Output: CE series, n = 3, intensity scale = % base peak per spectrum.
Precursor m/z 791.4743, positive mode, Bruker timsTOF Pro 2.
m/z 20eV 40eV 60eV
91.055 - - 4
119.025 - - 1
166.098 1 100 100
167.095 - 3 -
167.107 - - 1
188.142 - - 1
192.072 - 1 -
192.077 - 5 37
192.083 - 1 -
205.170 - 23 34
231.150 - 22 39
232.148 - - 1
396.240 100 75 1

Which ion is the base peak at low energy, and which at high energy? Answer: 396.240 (C22H30N5O2+) and 166.098 (C8H12N3O+), respectively.
Question: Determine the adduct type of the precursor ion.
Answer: [2M+H]+
Question: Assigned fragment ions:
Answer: 396.240 C22H30N5O2+, 231.150 C14H19N2O+, 205.170 C13H21N2+, 192.077 C9H10N3O2+, 166.098 C8H12N3O+
Question: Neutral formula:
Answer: C22H29N5O2
Question: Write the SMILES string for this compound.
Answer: CN(C)C(=O)c1cc(NC(=O)NCC2CCCN(Cc3ccccc3)C2)ccn1
Question: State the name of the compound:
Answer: 4-({[(1-benzylpiperidin-3-yl)methyl]carbamoyl}amino)-N,N-dimethylpyridine-2-carboxamide
